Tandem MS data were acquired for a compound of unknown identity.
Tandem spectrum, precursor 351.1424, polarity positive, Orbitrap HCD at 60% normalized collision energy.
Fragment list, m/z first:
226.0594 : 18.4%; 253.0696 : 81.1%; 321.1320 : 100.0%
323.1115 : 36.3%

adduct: [M+H]+
neutral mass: 350.1354
formula: C17H17F3N4O
rdbe: 10
smiles: FC(F)(F)c1cc(N2CCC3(CCO3)CC2)nc(-c2ccncc2)n1
